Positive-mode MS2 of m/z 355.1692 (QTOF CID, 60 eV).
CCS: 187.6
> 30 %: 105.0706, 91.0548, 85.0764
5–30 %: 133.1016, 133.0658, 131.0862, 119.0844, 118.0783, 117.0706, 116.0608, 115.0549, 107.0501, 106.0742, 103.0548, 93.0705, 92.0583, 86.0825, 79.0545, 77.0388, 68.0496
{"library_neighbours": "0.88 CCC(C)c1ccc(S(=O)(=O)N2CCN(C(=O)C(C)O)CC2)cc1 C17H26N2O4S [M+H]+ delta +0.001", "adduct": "[M+H]+", "neutral_mass": "354.1613", "candidate_formulas": "C25H22O2 (-0.2 ppm), C17H26N2O4S (+1.7 ppm), C9H22F4N6O4 (-5.5 ppm); 62 CHNOPSFCl formulas within 10 ppm", "formula": "C17H26N2O4S", "fragments": "117.0706 C9H9+; 91.0548 C7H7+; 85.0764 C4H9N2+; 79.0545 C6H7+; 77.0388 C6H5+", "smiles": "COc1ccc(C(C)(C)C)cc1S(=O)(=O)N1CCN(C(C)=O)CC1"}
